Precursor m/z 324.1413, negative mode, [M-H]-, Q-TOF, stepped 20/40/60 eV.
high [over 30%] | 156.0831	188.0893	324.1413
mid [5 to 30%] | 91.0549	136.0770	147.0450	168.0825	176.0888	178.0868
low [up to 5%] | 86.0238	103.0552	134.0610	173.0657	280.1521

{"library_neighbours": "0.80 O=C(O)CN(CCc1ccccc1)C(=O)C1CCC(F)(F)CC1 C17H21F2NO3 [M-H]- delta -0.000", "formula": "C17H21F2NO3", "fragments": "188.0893 C9H12F2NO-; 178.0868 C10H12NO2-; 176.0888 C8H12F2NO-; 168.0825 C9H11FNO-; 156.0831 C8H11FNO-; 147.0450 C9H7O2-; 136.0770 C8H10NO-; 91.0549 C7H7-", "groups": "carboxylic acid, amide, benzene ring", "smiles": "CN(C(=O)C1CCC(F)(F)CC1)C(Cc1ccccc1)C(=O)O", "name": "2-[1-(4,4-difluorocyclohexyl)-N-methylformamido]-3-phenylpropanoic acid"}
